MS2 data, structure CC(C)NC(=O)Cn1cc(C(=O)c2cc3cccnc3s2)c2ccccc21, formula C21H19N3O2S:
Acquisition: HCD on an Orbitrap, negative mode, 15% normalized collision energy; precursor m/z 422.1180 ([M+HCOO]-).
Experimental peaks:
(44.9975 24)
(291.0582 17)
(376.1107 100)
